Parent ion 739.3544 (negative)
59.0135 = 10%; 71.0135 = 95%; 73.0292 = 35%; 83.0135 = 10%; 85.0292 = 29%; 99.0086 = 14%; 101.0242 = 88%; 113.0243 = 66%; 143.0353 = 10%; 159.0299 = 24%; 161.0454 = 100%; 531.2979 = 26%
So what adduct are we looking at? [M+HCOO]-
Suggest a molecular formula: C36H54O13
NP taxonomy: Terpenoids; Steroids; Cardenolides
Molecule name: Boivinide c
Report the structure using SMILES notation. COC1CC(OC2CCC3(C=O)C(CCC4C3CCC3(C)C(C5=CC(=O)OC5)CCC43O)C2)OC(C)C1OC1OC(CO)C(O)C(O)C1O
Source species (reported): Strophanthus boivinii
Instrument: Orbitrap ID-X
CE: NCE 30
